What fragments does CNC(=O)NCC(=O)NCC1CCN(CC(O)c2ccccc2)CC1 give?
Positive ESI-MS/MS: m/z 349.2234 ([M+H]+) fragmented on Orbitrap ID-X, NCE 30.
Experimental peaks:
strong (>30%): 274.1919 [C16H24N3O+] 331.2127 [C18H27N4O2+]
medium (5-30%): 236.0818 300.1718 [C17H22N3O2+]
